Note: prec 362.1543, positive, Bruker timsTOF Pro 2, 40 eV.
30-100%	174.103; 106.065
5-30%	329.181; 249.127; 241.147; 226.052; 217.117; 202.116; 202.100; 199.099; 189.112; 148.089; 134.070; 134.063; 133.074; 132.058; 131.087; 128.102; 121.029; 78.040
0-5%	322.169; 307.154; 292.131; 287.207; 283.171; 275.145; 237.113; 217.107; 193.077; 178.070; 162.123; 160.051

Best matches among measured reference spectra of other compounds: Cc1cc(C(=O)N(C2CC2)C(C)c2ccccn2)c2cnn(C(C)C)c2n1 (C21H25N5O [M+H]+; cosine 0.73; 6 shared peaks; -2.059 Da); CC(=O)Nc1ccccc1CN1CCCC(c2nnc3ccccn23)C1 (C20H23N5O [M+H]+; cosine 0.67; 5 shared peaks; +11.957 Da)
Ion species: [M+Na]+
Formula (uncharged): C18H23F2NO3
PRECURSOR_FORMULA: C18H23F2NNaO3+
Molecular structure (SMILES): O=C(COc1cc(F)cc(F)c1)N1CCC(O)C(C2CCCC2)C1
